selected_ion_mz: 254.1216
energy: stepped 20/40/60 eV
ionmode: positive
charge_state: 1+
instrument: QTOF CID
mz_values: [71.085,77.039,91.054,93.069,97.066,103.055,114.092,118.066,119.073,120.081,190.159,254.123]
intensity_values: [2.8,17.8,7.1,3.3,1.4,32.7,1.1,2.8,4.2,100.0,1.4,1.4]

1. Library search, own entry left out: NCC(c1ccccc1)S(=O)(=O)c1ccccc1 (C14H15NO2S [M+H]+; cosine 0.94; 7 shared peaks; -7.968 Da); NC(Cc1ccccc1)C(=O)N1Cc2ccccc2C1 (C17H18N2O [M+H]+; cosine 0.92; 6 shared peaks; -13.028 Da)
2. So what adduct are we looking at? [M+H-NH3]+
3. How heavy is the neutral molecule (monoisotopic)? 270.1402
4. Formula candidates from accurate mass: C13H22N2O2S (+2.5 ppm), C15H20F2O2 (-8.4 ppm), C14H23O3P (+8.9 ppm); 16 CHNOPSFCl formulas within 10 ppm
5. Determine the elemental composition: C13H22N2O2S
6. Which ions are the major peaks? 120.081 C8H10N+, 119.073 C8H9N+, 103.055 C8H7+, 93.069 C7H9+, 91.054 C7H7+, 77.039 C6H5+
7. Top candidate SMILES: CCC(C)CS(=O)(=O)NCC(N)c1ccccc1
